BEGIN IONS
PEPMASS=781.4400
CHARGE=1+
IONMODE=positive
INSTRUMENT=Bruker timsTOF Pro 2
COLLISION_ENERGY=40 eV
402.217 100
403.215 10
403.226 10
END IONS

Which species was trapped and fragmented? [2M+Na]+
State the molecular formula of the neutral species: C23H29N3O2
